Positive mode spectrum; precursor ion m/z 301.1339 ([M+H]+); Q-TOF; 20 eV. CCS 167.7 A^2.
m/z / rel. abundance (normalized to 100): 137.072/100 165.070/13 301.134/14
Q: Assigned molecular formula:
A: C12H20N4O3S
Q: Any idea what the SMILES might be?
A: CNS(=O)(=O)C1CCN(C(=O)c2cn[nH]c2C(C)C)C1
